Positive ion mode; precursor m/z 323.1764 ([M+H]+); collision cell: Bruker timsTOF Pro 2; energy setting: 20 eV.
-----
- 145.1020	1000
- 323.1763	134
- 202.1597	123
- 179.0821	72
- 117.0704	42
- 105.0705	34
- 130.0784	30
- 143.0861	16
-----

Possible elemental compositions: C20H22N2O2 (+3.1 ppm), C14H24F2N2O4 (-4.0 ppm), C15H22F4N2O (+7.1 ppm); 28 CHNOPSFCl formulas within 10 ppm. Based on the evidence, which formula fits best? C20H22N2O2. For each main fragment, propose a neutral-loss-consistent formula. 202.1597 C14H20N+, 179.0821 C9H11N2O2+, 145.1020 C11H13+, 117.0704 C9H9+, 105.0705 C8H9+. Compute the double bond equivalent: 11. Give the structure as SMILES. Cc1ccccc1C1CC(N(C(=O)c2ncccc2O)C2CC2)C1.
